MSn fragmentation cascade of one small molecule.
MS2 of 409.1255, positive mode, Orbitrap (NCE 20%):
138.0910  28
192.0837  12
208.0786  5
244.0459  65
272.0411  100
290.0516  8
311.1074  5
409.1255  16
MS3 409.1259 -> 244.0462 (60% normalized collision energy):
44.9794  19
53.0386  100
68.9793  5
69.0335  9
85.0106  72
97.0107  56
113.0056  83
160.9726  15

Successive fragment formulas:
C19H25N2O4S2+ -(C9H11NO2)-> C10H14NO2S2+
The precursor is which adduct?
[M+H]+
Neutral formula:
C19H24N2O4S2
Proposed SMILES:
COc1ccc(NC(=O)C2CCCN(S(=O)(=O)c3ccc(C)s3)C2)cc1C
